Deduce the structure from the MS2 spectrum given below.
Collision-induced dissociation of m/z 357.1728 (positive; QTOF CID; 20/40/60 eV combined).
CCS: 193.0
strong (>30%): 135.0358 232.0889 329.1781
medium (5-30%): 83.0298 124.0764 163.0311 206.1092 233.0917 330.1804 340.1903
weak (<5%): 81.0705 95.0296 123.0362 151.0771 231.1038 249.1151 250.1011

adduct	[M+H-NH3]+
neutral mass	373.1914
fragments	329.1781 C18H22FN4O+; 249.1151 C12H14FN4O+; 232.0889 C12H11FN3O+; 206.1092 C11H13FN3+; 95.0296 C6H4F+
formula	C19H24FN5O2
groups	amide, benzene ring, aryl fluoride
smiles	CCCc1nc(C(=O)NC2(C(N)=O)CCCCC2)nn1-c1ccccc1F
